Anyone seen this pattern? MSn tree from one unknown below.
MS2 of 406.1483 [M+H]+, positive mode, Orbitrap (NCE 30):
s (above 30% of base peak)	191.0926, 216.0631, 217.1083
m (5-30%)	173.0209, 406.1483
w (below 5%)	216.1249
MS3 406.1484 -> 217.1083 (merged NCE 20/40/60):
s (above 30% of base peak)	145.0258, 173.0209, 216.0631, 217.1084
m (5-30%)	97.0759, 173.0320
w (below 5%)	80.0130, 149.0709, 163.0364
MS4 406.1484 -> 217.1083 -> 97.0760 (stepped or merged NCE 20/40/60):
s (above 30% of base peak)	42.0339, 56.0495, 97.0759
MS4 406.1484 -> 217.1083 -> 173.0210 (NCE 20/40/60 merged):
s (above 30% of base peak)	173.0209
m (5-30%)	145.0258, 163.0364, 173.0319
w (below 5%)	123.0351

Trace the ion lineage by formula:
C19H19F3N5O2+ -(C8H6F3NO)-> C11H13N4O+ -(C6H4N2O)-> C5H9N2+
{"formula": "C19H18F3N5O2", "smiles": "Cc1cc(C)n(-c2ccc(=O)n(CCNC(=O)c3cccc(C(F)(F)F)c3)n2)n1"}
